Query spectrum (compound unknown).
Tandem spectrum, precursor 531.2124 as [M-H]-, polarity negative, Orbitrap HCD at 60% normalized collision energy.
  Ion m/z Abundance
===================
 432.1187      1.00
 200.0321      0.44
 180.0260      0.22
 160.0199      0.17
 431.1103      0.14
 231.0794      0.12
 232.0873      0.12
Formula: C29H27F3N6O
SMILES: Cc1ccc(C(=O)Nc2ccc(CN3CCN(C)CC3)c(C(F)(F)F)c2)cc1C#Cc1cnc2ccnn2c1
